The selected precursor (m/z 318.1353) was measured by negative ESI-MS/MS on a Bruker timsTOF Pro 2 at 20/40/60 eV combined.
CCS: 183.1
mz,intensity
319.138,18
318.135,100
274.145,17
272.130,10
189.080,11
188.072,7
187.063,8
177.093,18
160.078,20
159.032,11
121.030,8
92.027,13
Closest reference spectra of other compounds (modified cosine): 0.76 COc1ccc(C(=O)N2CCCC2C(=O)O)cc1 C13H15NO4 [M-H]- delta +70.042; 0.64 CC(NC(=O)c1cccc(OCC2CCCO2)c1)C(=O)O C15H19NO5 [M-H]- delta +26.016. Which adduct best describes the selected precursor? [M-H]-. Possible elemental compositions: C10H21N7O3S (-0.3 ppm), C9H23ClFN5O4 (+1.0 ppm), C17H21NO5 (+1.9 ppm), C10H24ClF2N5S (+5.3 ppm), C12H19F2N5O3 (-9.5 ppm); 34 CHNOPSFCl formulas within 10 ppm. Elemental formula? C17H21NO5. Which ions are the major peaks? 274.145 C16H20NO3-, 272.130 C16H18NO3-, 189.080 C11H11NO2-, 188.072 C11H10NO2-, 177.093 C11H13O2-, 160.078 C10H10NO-, 121.030 C7H5O2-, 92.027 C6H4O-. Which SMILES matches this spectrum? O=C(O)C1CCCN1C(=O)c1ccc(OCC2CCCO2)cc1.
